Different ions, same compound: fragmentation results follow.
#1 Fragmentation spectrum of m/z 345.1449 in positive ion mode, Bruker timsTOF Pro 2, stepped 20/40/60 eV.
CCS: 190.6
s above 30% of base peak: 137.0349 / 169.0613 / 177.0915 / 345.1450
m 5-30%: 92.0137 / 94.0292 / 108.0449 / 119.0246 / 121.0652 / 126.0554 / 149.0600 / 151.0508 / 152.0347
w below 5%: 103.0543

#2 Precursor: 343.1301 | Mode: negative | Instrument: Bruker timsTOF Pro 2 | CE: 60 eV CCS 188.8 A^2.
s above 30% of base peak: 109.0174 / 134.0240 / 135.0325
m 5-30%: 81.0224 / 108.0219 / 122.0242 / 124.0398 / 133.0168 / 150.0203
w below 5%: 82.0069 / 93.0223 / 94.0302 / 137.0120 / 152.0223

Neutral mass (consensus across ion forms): 344.1376 from 345.1449 as [M+H]+; 344.1374 from 343.1301 as [M-H]-
- Which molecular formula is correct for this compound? C18H20N2O5
- Annotate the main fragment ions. from the [M-H]- precursor, 135.0325 C7H5NO2-; 134.0240 C7H4NO2-; 133.0168 C7H3NO2-; 109.0174 C5H3NO2-; 81.0224 C4H3NO-
- Report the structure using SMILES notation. CCOc1ccc2c(c1)C(NC(=O)c1c[nH]c(=O)cc1OC)CCO2
